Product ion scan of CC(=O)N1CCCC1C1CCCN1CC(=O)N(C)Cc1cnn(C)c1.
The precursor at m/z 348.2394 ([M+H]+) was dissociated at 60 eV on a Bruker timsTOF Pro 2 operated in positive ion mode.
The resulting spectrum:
Strong [30-100%]	95.0604 [C5H7N2+]
Medium [5-30%]	136.1125 [C9H14N+], 84.0803 [C5H10N+], 110.0968 [C7H12N+], 70.0648 [C4H8N+], 124.1126 [C8H14N+], 79.0544 [C6H7+]
Weak [0-5%]	68.0494 [C4H6N+]
CCS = 182.5
